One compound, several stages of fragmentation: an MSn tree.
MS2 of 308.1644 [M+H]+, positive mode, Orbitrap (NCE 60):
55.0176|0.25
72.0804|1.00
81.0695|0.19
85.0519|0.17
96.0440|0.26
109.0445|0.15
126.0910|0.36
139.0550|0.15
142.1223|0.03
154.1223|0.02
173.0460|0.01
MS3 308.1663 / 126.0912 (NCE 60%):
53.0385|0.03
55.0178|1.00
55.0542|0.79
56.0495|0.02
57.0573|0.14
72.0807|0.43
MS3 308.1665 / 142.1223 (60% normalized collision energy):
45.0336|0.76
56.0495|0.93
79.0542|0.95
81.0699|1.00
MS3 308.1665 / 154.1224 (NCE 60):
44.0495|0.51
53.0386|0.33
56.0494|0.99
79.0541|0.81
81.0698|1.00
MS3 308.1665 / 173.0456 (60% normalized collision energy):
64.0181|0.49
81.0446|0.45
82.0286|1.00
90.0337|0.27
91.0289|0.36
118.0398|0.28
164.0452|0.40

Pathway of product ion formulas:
C17H23FNO3+, minus C10H11FO2 gives C7H12NO+
C17H23FNO3+, minus C9H7FO2 gives C8H16NO+
C17H23FNO3+, minus C8H7FO2 gives C9H16NO+
formula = C17H22FNO3
smiles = Cc1ccc(F)c(OCC(=O)N2CCOC3CCCCC32)c1
